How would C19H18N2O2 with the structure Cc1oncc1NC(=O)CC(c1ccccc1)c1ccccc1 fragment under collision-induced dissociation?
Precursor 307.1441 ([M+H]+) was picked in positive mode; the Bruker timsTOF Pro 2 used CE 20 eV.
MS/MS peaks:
low abundance (≤ 5 %)	220.1127 248.1077
less abundant (5–30 %)	262.1234 290.1179 [C19H16NO2+] 307.1440 [C19H19N2O2+]
abundant (> 30 %)	167.0861 [C13H11+]
CCS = 172.0
